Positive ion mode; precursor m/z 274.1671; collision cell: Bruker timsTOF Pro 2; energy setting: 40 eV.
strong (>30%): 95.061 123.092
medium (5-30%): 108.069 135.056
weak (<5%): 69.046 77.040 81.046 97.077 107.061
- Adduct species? [M+H-NH3]+
- Formula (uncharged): C14H22N6O
- Which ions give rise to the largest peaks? 135.056 C7H7N2O+; 123.092 C7H11N2+; 108.069 C6H8N2+; 95.061 C5H7N2+
- Give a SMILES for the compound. CCn1ccnc1C(C)NC(=O)c1cc(C(C)(C)N)n[nH]1
